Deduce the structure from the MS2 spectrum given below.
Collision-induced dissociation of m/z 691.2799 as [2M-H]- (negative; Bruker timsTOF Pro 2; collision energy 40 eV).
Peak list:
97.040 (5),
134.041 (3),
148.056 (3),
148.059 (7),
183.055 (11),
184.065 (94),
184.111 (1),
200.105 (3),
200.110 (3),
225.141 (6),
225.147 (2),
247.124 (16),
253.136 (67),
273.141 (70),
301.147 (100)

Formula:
C17H19FN4O3
Give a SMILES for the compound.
O=C(Cn1cc(C(=O)O)nn1)NC(c1ccccc1F)C1CCCC1
